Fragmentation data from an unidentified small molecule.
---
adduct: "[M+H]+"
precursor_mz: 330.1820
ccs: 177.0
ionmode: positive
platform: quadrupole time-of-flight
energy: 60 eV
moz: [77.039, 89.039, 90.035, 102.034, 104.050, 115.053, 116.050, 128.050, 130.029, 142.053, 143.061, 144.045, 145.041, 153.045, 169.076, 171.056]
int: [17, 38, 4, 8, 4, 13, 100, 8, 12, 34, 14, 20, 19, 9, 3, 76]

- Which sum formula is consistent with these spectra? C18H23N3O3
- Which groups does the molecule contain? amide; methoxy; benzene ring; morpholine; pyrazole
- SMILES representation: COCC1CN(C(=O)c2ccnn2-c2ccccc2)CC(C)(C)O1
